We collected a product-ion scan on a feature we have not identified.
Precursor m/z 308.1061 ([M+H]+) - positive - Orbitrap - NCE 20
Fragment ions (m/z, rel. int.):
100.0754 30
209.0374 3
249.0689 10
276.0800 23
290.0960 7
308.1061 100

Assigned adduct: [M+H]+. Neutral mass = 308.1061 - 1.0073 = 307.0988 Da.
26 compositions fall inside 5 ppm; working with C14H17N3O3S (-0.8 ppm; RDBE 8).
Breaking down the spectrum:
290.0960 C14H16N3O2S+, loss of water (H2O)
276.0800 C13H14N3O2S+, loss of methanol (CH4O)
249.0689 C12H13N2O2S+, loss of C2H5NO
100.0754 C5H10NO+, loss of C9H8N2O2S
Fragments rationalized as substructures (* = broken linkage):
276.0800 *C(=O)c1cnc(NCCCNC(C)=O)c2ccsc12
249.0689 *CCCNc1ncc(C(=O)OC)c2sccc12
100.0754 *CCCNC(C)=O
The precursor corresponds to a C14H17N3O3S species with structure C(=O)(OC)c1cnc(NCCCNC(C)=O)c2ccsc12.
